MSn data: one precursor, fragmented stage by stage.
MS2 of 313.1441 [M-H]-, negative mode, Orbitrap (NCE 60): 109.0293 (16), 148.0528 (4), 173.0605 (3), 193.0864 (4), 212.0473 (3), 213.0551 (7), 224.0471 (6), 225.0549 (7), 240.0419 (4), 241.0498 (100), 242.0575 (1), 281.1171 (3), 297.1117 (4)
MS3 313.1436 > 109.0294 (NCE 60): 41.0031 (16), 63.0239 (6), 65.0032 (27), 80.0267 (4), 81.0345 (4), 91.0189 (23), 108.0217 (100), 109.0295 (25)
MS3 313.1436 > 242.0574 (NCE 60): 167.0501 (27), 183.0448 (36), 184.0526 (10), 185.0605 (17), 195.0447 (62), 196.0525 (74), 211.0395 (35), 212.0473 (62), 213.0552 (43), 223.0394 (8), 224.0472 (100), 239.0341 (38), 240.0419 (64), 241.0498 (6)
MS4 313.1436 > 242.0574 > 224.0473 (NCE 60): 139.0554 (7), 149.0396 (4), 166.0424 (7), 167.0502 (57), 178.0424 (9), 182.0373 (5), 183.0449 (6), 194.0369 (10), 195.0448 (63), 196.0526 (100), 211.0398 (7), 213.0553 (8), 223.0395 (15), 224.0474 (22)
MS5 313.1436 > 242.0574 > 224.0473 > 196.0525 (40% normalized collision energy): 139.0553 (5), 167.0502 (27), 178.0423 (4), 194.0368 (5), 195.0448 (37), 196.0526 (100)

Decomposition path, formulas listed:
C19H21O4- -(C13H16O2)-> C6H5O2-
C19H21O4- -(C5H11)-> C14H10O4- -(H2O)-> C14H8O3- -(CO)-> C13H8O2-
{"formula": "C19H22O4", "class": "Lignans, neolignans and related compounds > Aryltetralin lignans", "np_class": "Shikimates and Phenylpropanoids > Lignans", "smiles": "COc1cc2c(cc1O)C(c1ccc(O)c(O)c1)C(C)C(C)C2", "name": "(+)-(7'S,8S,8'S)-3',4,4'-trihydroxy-5-methoxy-2,7'-cyclolignan", "reported_from": "Machilus robusta"}
